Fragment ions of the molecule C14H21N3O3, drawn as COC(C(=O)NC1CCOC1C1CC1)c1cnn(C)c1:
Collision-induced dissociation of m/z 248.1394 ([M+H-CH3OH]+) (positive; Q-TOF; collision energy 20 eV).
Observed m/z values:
m/z (Th) | Intensity | annotation
---: | ---: | ---:
248.140 | 28 | C13H18N3O2+
140.082 | 3 | C6H10N3O+
126.092 | 100 | C7H12NO+
123.056 | 13 | C6H7N2O+
109.065 | 5 | C7H9O+
98.060 | 4 | C5H8NO+
95.061 | 33 | C5H7N2+
CCS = 157.7
